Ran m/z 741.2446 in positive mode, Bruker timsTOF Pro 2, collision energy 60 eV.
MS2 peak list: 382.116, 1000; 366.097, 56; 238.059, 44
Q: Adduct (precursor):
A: [2M+Na]+
Q: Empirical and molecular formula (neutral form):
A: C21H17N3O3
Q: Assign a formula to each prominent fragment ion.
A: 382.116 C21H17N3NaO3+; 238.059 C11H9N3NaO2+
Q: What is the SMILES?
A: O=C(NCCOc1ccc2ccccc2c1)c1cnc2ccccn2c1=O
